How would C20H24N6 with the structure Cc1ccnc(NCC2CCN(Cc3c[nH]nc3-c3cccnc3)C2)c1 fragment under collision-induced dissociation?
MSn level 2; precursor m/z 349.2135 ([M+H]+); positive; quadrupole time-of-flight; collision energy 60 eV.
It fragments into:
77.039 | 30
78.034 | 13
84.081 | 25
92.050 | 19
103.054 | 51
109.077 | 33
118.053 | 81
121.077 | 65
128.050 | 11
130.065 | 82
131.061 | 100
141.045 | 17
142.052 | 13
157.064 | 18
158.072 | 32
192.150 | 13
